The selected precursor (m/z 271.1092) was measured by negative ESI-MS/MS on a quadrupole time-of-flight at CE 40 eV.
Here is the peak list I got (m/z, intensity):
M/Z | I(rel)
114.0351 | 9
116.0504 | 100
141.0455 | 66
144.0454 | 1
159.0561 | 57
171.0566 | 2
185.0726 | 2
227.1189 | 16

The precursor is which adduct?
[M-H]-
What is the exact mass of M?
272.1161
Formula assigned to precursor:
C15H15N2O3-
Annotated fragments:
159.0561 C9H7N2O-, 141.0455 C9H5N2-, 116.0504 C8H6N-
What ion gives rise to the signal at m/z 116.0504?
C8H6N-
Fragment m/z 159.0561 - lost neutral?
C6H8O2
Give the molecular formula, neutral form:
C15H16N2O3
Equivalents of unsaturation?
9
Groups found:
carboxylic acid, amide, benzene ring, indole, pyrrolidine
Enter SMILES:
O=C(O)CC1CCCN1C(=O)c1cccc2cc[nH]c12
